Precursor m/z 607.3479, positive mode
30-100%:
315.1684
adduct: [2M+Na]+
formula: C16H24N2O3
precursor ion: C32H48N4NaO6+
fragments: 315.1684 C16H24N2NaO3+
instrument: Bruker timsTOF Pro 2
collision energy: 20/40/60 eV combined
ccs: 242.7
